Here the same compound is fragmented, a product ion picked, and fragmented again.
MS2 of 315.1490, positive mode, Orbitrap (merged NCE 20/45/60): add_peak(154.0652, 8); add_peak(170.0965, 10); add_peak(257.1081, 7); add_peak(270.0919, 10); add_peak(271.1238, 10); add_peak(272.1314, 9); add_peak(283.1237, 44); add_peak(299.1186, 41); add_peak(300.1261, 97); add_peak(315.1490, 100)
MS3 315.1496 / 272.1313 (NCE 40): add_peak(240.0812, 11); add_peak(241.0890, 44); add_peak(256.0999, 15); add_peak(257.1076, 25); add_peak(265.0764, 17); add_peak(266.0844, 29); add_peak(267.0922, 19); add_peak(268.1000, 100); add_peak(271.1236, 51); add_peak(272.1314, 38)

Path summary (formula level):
C21H19N2O+, minus C2H3O gives C19H16N2+
1. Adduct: [M+H]+
2. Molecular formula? C21H18N2O
3. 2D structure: c1cccc2c(N(C)C)ccc(C=C3C(=O)Nc4ccccc43)c12
4. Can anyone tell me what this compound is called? MAZ51
